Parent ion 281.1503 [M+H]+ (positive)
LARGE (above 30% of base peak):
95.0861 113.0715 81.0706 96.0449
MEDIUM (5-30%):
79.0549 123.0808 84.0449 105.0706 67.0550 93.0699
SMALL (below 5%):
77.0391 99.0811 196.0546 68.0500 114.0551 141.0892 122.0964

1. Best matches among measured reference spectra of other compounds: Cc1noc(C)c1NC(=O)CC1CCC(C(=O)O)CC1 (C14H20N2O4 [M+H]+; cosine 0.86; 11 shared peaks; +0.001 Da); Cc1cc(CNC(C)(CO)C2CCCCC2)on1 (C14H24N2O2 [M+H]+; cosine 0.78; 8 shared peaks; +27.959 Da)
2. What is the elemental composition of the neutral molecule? C14H20N2O4
3. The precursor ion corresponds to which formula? C14H21N2O4+
4. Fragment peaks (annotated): 113.0715 C5H9N2O+; 95.0861 C7H11+; 81.0706 C6H9+
5. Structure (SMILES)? Cc1conc1CNC(=O)CC1CCC(C(=O)O)CC1
6. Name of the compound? 4-({[(4-methyl-1,2-oxazol-3-yl)methyl]carbamoyl}methyl)cyclohexane-1-carboxylic acid
7. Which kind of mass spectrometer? Bruker timsTOF Pro 2
8. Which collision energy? 40 eV
9. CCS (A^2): 163.7
